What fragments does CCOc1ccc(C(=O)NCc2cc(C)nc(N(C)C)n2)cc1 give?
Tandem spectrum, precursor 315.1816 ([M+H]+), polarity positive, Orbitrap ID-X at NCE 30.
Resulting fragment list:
BEGIN PEAKS
315.1815; 15 C17H23N4O2+
298.1551; 6 C17H20N3O2+
297.1712; 3 C17H21N4O+
166.1210; 4 C8H14N4+
149.0592; 100 C9H9O2+
141.1017; 5
123.0436; 2 C7H7O2+
121.0280; 8 C7H5O2+
57.0695; 8
END PEAKS
